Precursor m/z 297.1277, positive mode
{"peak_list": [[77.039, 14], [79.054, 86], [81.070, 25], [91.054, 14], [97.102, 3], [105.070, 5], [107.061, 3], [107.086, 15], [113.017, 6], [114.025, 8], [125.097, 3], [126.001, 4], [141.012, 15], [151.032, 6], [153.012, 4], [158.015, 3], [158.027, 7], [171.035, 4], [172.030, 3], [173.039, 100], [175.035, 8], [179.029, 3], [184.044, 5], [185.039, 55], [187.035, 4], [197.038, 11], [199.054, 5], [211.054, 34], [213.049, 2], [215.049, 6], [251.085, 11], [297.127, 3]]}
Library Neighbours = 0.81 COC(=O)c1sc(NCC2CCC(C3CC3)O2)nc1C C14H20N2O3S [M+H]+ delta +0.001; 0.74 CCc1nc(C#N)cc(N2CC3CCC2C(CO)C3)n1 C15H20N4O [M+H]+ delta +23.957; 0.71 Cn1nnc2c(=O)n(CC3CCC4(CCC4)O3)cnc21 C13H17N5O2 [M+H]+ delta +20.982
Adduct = [M+H]+
Neutral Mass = 296.1195
Candidate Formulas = C14H20N2O3S (+3.2 ppm), C6H16F4N6O3 (-5.3 ppm), C15H21O4P (+9.0 ppm); 33 CHNOPSFCl formulas within 10 ppm
Formula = C14H20N2O3S
Precursor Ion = C14H21N2O3S+
Fragments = 211.054 C9H11N2O2S+, 185.039 C7H9N2O2S+, 141.012 C5H5N2OS+, 107.086 C8H11+, 91.054 C7H7+, 81.070 C6H9+, 79.054 C6H7+, 77.039 C6H5+
Smiles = C12CCCC1OC(CNc1nc(C)c(C(=O)OC)s1)C2
Name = methyl 2-[({hexahydro-2H-cyclopenta[b]furan-2-yl}methyl)amino]-4-methyl-1,3-thiazole-5-carboxylate
Instrument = Bruker timsTOF Pro 2
Collision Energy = 40 eV
Ccs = 167.5
